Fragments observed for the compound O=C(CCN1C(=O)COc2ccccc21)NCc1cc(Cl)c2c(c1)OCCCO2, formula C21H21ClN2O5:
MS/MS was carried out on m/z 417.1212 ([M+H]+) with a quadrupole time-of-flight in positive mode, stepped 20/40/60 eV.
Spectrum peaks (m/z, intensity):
strong (>30%): 197.037
medium (5-30%): 134.061 162.056 169.006 204.066
weak (<5%): 77.039 105.071 133.066 157.006 417.121
CCS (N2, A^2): 205.7
